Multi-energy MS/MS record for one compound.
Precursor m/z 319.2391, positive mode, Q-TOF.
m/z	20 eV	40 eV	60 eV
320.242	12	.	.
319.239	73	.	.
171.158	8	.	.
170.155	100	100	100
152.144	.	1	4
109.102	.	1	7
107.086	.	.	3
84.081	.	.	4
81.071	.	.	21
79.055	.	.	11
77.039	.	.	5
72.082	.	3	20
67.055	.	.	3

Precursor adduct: [M+H]+. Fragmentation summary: 170.155 C10H20NO+; 81.071 C6H9+; 79.055 C6H7+; 72.082 C4H10N+. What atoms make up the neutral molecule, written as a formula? C19H30N2O2. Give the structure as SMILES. Cc1ccc(NC(=O)C(C)N2CCCC(CCO)CC2)cc1C.
